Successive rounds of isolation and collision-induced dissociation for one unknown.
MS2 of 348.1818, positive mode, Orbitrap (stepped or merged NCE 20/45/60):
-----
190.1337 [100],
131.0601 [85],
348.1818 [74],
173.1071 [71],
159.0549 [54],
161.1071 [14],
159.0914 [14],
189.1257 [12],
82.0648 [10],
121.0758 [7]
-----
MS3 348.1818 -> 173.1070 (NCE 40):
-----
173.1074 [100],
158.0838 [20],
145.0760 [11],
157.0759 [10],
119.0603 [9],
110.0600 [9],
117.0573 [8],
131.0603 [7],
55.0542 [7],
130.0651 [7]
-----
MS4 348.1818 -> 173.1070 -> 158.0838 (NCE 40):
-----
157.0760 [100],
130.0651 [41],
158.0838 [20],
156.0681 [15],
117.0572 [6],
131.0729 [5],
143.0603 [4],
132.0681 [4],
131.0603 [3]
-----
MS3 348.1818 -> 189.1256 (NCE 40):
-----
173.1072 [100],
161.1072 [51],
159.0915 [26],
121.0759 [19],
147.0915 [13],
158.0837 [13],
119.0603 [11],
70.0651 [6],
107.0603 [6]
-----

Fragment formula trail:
C20H22N5O+ -(C9H9N3O)-> C11H13N2+ -(CH3)-> C10H10N2+
C20H22N5O+ -(C9H7N2O)-> C11H15N3+
- Adduct: [M+H]+
- From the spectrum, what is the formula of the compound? C20H21N5O
- SMILES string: O=C(Cc1[nH]nc2ccccc12)N1Cc2ncccc2N2CCCC2C1
